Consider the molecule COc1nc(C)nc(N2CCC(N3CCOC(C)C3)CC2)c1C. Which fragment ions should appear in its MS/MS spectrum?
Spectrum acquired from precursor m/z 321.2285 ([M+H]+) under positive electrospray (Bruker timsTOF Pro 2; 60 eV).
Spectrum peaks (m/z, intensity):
81.0210, 7; 82.0288, 7 "C4H4NO+"; 82.0658, 2 "C5H8N+"; 85.0761, 3; 95.0604, 2 "C5H7N2+"; 96.0447, 10 "C5H6NO+"; 111.0556, 5; 135.0922, 2 "C8H11N2+"; 137.0717, 5 "C7H9N2O+"; 138.0778, 3 "C7H10N2O+"; 164.0816, 3 "C8H10N3O+"; 166.0979, 100 "C8H12N3O+"; 176.0827, 5 "C9H10N3O+"; 178.0979, 5 "C9H12N3O+"; 190.0979, 5 "C10H12N3O+"; 192.1133, 8 "C10H14N3O+"; 204.1123, 2 "C11H14N3O+"; 220.1452, 3 "C12H18N3O+"
Ion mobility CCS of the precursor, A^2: 174.2
